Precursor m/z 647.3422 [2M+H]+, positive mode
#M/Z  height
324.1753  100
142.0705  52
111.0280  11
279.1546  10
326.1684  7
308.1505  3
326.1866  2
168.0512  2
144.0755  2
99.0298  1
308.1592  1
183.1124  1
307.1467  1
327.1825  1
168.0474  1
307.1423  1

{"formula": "C16H25N3O2S", "smiles": "CN(CCc1cccs1)C(=O)NCC1CCC(C(N)=O)CC1", "name": "(1r,4r)-4-[({methyl[2-(thiophen-2-yl)ethyl]carbamoyl}amino)methyl]cyclohexane-1-carboxamide", "instrument": "Bruker timsTOF Pro 2", "collision_energy": "20/40/60 eV combined", "ccs": "250.3"}
